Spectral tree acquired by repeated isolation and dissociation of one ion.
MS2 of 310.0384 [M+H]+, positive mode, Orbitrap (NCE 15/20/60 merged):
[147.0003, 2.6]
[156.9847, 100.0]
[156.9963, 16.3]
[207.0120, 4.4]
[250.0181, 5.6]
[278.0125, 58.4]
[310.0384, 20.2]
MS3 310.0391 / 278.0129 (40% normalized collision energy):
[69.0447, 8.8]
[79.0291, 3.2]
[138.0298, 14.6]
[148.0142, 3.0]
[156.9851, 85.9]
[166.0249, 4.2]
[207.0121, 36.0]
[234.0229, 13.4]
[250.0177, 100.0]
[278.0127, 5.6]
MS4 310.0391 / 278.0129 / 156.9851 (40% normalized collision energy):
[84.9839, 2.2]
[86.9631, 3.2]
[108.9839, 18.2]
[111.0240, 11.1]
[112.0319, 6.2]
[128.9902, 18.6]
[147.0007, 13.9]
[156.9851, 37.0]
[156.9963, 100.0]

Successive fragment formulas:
C13H10ClFN3O3+, minus CH4O gives C12H6ClFN3O2+, minus C5H3N3O gives C7H3ClFO+
FORMULA	C13H9ClFN3O3
SMILES	COC(=O)c1nccnc1NC(=O)c1cc(Cl)ccc1F
